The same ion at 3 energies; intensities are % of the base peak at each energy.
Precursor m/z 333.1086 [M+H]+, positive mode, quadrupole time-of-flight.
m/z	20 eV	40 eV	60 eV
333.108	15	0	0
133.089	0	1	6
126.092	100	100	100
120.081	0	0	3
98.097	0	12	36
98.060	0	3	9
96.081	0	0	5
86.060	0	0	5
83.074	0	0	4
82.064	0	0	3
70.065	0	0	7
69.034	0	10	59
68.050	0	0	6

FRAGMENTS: 126.092 C7H12NO+; 98.097 C6H12N+; 69.034 C4H5O+
FORMULA: C14H18F2N2O3S
SMILES: CC(CN1CCCC1=O)Nc1ccc(S(=O)(=O)C(F)F)cc1
